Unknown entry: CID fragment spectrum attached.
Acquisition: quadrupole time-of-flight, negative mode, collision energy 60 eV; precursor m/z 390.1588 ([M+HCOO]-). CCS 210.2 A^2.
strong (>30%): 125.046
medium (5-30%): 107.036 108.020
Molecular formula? C17H20FN5O2. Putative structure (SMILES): Cc1cccc(C(=O)N2CCC(n3cnc(C(N)=O)c3N)CC2)c1F.
